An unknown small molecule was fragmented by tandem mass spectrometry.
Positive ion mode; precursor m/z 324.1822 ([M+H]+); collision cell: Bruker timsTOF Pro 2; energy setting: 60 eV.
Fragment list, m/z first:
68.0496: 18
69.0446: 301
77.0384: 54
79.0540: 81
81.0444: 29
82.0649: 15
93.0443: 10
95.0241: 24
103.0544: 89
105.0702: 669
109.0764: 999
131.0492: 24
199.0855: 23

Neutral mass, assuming [M+H]+: 324.1822 - 1.0073 = 323.1749 Da.
Formula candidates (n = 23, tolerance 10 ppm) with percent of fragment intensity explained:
C18H21N5O +1.0 ppm, 100%
C15H22FN5O2 -2.6 ppm, 99%
C16H26N3O2P -4.1 ppm, 99%
C17H26ClN3O -4.7 ppm, 99%
Rather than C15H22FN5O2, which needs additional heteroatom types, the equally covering C18H21N5O is selected (+1.0 ppm, RDBE 11).
Breaking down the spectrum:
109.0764 C6H9N2+, loss of C12H13N3O
105.0702 C8H9+, loss of C10H13N5O
103.0544 C8H7+, loss of C10H15N5O
79.0540 C6H7+, loss of C12H15N5O
69.0446 C3H5N2+, loss of C15H17N3O
Interpreted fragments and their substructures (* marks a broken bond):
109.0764 *C(C)(C)c1ncc[nH]1
105.0702 *CCc1ccccc1
103.0544 *CCc1ccccc1
79.0540 *c1ccccc1
Record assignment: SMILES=CC(C)(NC(=O)c1ccn(CCc2ccccc2)n1)c1ncc[nH]1; formula=C18H21N5O
